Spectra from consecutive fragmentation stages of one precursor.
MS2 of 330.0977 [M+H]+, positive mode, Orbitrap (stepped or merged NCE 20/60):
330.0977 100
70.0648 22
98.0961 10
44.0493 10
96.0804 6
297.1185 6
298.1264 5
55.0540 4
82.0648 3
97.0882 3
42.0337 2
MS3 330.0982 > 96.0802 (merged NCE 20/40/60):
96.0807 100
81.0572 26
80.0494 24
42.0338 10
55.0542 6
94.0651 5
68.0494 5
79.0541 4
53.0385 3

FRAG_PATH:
C18H20NOS2+ -(C12H10OS2)-> C6H10N+
Assigned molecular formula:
C18H19NOS2
Suggested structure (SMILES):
CN1CCC(c2ccc3c(c2)CSc2sccc2C3=O)CC1
